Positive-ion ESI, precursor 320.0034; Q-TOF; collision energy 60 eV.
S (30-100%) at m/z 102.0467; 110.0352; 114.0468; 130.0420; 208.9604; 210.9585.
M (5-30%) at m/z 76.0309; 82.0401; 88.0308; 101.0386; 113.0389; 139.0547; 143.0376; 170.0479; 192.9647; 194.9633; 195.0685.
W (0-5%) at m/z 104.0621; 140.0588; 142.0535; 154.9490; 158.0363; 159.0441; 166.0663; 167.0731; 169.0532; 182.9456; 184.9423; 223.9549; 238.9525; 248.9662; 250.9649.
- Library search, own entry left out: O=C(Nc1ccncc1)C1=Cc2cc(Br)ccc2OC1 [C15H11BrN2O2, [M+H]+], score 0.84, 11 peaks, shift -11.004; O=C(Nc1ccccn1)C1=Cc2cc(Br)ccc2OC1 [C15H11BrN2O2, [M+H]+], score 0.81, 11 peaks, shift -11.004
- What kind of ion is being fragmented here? [M+H]+
- MolecularFormula: C13H10BrN3O2
- Determine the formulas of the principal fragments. 130.0420 C7H4N3+, 114.0468 C9H6+, 102.0467 C8H6+
- SMILES: c12ccc(Br)cc1C=C(C(=O)Nc1cc[nH]n1)CO2
